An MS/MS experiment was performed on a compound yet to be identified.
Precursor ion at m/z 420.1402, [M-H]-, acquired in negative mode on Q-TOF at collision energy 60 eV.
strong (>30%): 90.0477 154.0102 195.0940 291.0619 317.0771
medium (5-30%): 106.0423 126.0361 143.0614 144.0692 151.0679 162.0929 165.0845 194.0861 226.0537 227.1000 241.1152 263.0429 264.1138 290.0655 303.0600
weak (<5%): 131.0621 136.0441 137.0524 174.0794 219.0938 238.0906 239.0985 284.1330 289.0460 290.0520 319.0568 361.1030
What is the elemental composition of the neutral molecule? C20H24FN3O4S. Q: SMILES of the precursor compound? CC(=O)NCCc1ccc(S(=O)(=O)Nc2cc(F)cc(N3CCOCC3)c2)cc1.
